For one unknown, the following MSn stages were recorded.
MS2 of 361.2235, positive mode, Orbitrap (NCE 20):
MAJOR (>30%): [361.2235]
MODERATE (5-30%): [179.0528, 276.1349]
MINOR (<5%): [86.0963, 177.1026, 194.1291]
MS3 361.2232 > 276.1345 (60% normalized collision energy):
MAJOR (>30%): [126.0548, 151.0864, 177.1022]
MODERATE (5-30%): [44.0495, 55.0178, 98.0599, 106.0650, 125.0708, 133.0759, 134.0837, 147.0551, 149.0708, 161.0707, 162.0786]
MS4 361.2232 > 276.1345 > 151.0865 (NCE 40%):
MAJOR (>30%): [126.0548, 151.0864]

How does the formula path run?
C19H29N4O3+ -(C5H11N)-> C14H18N3O3+ -(C6H7NO2)-> C8H11N2O+
Q: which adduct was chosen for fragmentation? [M+H]+
Suggest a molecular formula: C19H28N4O3
Inferred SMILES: COc1ccnc(N2CCN(C(=O)C3CC(=O)N(CC(C)C)C3)CC2)c1
